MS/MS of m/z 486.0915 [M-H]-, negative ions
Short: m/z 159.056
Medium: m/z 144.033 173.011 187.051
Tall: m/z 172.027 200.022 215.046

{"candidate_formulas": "C23H16F3N3O6 (-0.7 ppm), C19H23F5NO4PS (-3.7 ppm), C18H20Cl2F5N5O (+4.7 ppm); 208 CHNOPSFCl formulas within 5 ppm", "formula": "C23H16F3N3O6", "rdbe": "16", "smiles": "Cn1c(=O)oc2cc(-n3cc(C(=O)O)c(=O)n(C4CCc5c4cccc5C(F)(F)F)c3=O)ccc21", "name": "Fulacimstat", "instrument": "Orbitrap ID-X", "collision_energy": "60% (normalized)"}
